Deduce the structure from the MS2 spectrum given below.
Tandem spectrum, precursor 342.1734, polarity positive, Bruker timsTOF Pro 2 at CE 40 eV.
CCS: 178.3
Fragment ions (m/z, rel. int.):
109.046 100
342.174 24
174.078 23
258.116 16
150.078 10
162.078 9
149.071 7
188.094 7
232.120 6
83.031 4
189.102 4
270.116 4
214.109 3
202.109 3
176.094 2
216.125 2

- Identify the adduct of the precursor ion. [M+H]+
- Elemental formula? C18H20FN5O
- Tentative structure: Cn1cnc2c(N(Cc3cccc(F)c3)CC3CCCO3)ncnc21
